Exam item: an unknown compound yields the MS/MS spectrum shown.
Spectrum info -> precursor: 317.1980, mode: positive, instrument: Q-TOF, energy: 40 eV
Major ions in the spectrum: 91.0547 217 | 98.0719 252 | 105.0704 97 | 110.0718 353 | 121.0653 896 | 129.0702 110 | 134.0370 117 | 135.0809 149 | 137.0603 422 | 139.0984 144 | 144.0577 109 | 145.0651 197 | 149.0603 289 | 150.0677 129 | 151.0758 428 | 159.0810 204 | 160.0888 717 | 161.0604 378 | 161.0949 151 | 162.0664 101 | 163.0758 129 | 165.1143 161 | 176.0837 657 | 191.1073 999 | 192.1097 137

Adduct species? [M+H]+. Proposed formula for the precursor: C17H25N4O2+. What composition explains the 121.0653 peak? C8H9O+. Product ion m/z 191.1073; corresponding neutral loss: C5H10N4. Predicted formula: C17H24N4O2. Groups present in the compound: methoxy; tertiary amine; benzene ring; pyrrolidine. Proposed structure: CCc1nc(CN2CCCC2c2cc(OC)ccc2OC)n[nH]1. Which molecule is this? 3-{[2-(2,5-dimethoxyphenyl)pyrrolidin-1-yl]methyl}-5-ethyl-1H-1,2,4-triazole.
